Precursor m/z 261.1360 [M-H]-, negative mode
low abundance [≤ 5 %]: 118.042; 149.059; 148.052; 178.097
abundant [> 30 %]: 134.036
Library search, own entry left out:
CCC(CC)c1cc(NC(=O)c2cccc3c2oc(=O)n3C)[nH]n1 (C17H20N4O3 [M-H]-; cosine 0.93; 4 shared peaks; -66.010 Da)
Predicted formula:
C13H18N4O2
Candidate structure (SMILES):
CCC(CC)c1cc(NC(=O)c2cc(C)no2)[nH]n1
Which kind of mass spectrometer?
Bruker timsTOF Pro 2
CE:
60 eV
CCS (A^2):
168.7
